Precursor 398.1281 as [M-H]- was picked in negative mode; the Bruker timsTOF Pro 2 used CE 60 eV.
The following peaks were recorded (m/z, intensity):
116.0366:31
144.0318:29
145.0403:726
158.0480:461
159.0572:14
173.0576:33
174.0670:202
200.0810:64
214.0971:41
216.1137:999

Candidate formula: C21H22ClN3O3
Predicted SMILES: COc1ccc(Cl)cc1CC(=O)N(Cc1nc2ccccc2c(=O)[nH]1)C(C)C
Which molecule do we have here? 2-(5-chloro-2-methoxyphenyl)-N-[(4-oxo-3,4-dihydroquinazolin-2-yl)methyl]-N-(propan-2-yl)acetamide
